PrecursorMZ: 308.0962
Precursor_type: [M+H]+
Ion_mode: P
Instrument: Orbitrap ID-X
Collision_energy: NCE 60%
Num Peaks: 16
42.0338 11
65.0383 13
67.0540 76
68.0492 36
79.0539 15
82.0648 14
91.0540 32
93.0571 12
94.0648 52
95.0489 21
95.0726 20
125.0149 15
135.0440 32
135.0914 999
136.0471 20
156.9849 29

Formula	C15H15ClFN3O
Smiles	C(=O)(NCc1cc(C2CC2)n(C)n1)c1c(F)cccc1Cl
